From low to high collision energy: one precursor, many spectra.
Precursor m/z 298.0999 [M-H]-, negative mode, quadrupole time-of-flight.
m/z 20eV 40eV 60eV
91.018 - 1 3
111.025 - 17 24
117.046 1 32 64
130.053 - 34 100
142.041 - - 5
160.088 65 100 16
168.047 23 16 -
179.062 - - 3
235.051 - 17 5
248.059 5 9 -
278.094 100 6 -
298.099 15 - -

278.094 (C16H12N3O2-) is most intense at low collision energy but is overtaken by 130.053 (C8H6N2-) at high collision energy.
{"formula": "C16H14FN3O2", "smiles": "CN(Cc1nc2ccccc2[nH]1)C(=O)c1ccc(O)cc1F", "name": "N-[(1H-1,3-benzodiazol-2-yl)methyl]-2-fluoro-4-hydroxy-N-methylbenzamide"}
